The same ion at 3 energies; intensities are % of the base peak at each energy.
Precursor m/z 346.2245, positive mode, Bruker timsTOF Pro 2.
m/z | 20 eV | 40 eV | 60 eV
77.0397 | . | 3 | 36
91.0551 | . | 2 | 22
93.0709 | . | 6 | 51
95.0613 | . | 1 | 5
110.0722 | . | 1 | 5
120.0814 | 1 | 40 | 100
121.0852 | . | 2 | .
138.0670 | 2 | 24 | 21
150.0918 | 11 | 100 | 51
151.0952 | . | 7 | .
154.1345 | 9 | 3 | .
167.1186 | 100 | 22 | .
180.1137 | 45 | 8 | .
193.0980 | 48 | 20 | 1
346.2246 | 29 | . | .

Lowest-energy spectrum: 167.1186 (C9H15N2O+) on top. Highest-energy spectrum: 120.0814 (C8H10N+) on top.
- Identify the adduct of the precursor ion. [M+H]+
- For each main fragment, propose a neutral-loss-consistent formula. 193.0980 C10H13N2O2+, 180.1137 C9H14N3O+, 167.1186 C9H15N2O+, 150.0918 C9H12NO+, 138.0670 C6H8N3O+, 120.0814 C8H10N+, 91.0551 C7H7+
- Formula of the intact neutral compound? C18H27N5O2
- What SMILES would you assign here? CC(C)n1nc(C)c(NC(=O)NCc2ncc(C)c(OC)c2C)c1C
